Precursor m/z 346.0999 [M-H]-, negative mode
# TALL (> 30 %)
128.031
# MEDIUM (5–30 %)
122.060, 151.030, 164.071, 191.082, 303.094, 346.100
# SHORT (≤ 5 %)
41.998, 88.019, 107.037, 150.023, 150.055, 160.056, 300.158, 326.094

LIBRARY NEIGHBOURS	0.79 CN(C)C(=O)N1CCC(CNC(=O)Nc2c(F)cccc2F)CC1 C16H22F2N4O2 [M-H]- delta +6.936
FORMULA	C17H15F2N3O3
FRAGMENTS	326.094 C17H13FN3O3-; 191.082 C10H11N2O2-; 164.071 C9H10NO2-; 150.055 C8H8NO2-; 128.031 C6H4F2N-; 122.060 C7H8NO-; 88.019 C6H2N-; 41.998 CNO-
DIAGNOSTIC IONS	41.998 = cyanate
GROUPS	urea; benzene ring; furan; aryl fluoride
SMILES	Cc1noc(C)c1-c1ccc(CNC(=O)Nc2c(F)cccc2F)o1
INSTRUMENT	Orbitrap ID-X
COLLISION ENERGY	NCE 20/30/60 merged
